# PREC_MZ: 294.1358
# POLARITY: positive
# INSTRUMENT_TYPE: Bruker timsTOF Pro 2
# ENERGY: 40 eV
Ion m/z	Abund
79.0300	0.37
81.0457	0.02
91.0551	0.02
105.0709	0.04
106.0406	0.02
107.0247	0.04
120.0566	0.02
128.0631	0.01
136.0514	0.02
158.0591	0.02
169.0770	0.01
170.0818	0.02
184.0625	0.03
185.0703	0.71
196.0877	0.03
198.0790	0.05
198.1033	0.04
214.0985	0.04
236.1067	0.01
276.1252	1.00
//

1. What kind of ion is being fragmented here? [M+H]+
2. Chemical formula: C16H15N5O
3. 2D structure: N(C(=O)c1cnccn1)c1cc(CCc2ccccc2)n[nH]1
